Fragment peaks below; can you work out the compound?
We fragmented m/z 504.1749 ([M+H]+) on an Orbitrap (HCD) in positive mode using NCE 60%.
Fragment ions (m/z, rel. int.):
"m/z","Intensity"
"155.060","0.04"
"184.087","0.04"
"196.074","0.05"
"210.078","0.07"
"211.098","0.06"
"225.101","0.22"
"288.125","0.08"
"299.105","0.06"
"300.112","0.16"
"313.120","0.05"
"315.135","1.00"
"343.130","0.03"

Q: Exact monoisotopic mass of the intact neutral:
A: 503.1681
Q: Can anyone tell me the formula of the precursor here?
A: C26H21F3N7O+
Q: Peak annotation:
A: 343.130 C19H15N6O+; 225.101 C14H13N2O+; 210.078 C11H8N5+
Q: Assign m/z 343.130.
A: C19H15N6O+
Q: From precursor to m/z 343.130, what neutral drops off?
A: C7H6F3N
Q: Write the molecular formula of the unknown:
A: C26H20F3N7O
Q: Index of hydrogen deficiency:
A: 19
Q: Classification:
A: Benzenoids > Benzene and substituted derivatives > Anilides
Q: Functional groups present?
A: amide; aniline nitrogen; benzene ring; pyridine; pyrazole; pyrimidine; trifluoromethyl
Q: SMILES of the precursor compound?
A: Cc1ccc(C(=O)Nc2cccc(C(F)(F)F)c2)cc1Nc1nc(-c2cccnc2)nc2c1cnn2C
Q: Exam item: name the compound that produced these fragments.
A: NVP-BHG712
